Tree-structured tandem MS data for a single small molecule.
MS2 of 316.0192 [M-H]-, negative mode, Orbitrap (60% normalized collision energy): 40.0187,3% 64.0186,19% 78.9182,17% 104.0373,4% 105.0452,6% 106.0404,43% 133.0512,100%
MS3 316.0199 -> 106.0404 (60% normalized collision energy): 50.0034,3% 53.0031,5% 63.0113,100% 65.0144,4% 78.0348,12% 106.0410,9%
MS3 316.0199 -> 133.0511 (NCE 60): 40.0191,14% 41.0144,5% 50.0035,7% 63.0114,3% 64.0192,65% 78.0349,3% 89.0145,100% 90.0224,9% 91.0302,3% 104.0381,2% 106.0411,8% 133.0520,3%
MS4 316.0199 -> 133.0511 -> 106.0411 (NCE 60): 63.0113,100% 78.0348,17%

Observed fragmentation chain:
C13H11BrN5- -(C7H6BrN)-> C6H5N4- -(CHN)-> C5H4N3-
Q: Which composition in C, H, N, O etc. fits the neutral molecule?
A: C13H12BrN5
Q: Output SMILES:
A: Cc1nnc2ccc(NCc3ccc(Br)cc3)nn12
